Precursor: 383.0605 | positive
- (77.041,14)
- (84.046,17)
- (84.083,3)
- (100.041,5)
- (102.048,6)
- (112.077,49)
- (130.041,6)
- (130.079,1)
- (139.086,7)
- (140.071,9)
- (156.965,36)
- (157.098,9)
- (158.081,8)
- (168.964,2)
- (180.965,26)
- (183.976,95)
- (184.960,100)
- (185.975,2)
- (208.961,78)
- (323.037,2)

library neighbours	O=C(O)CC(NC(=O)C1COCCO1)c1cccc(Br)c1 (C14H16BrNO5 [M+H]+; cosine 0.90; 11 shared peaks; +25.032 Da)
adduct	[M+H]+
formula	C16H19BrN2O4
groups	carboxylic acid, amide, lactam, benzene ring, aryl bromide
smiles	C1C(=O)N(CC)CC1C(=O)NC(CC(=O)O)c1cccc(Br)c1
instrument	Bruker timsTOF Pro 2
collision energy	40 eV
ccs	182.5
